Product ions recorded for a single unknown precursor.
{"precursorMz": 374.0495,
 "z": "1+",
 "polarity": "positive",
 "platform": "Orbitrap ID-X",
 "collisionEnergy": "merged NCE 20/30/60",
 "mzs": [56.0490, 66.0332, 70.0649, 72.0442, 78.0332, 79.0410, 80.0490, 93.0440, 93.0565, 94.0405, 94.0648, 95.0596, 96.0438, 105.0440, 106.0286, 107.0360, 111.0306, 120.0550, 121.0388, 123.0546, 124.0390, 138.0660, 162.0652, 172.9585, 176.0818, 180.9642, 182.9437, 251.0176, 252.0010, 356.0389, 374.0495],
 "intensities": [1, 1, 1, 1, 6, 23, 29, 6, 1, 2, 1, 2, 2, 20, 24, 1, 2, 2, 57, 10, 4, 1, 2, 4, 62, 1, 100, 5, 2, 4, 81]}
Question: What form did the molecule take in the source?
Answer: [M+H]+
Question: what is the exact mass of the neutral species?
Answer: 373.0426
Question: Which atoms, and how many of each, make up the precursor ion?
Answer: C17H17BrN3O2+
Question: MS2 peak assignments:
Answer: 182.9437 C7H4BrO+, 176.0818 C9H10N3O+, 123.0546 C6H7N2O+, 121.0388 C6H5N2O+, 106.0286 C6H4NO+, 105.0440 C6H5N2+, 80.0490 C5H6N+, 79.0410 C5H5N+
Question: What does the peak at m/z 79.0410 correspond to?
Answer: C5H5N+
Question: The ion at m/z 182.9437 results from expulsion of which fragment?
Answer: C10H13N3O
Question: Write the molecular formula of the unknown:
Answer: C17H16BrN3O2
Question: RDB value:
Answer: 11
Question: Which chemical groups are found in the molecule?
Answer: amide, alcohol, benzene ring, pyridine, aryl bromide
Question: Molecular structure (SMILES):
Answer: c1cc(C2(O)CC(CC)=NN2C(=O)c2ccncc2)ccc1Br
